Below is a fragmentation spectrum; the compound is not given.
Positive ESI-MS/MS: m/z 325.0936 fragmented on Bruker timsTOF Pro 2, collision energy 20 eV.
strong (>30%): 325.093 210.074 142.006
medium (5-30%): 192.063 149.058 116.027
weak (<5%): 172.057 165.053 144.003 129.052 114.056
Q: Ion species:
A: [M+H]+
Q: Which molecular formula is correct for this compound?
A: C13H16ClF3N2O2
Q: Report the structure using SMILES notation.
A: O=C(c1cc(Cl)cn1C)N1CCCCC1C(O)C(F)(F)F
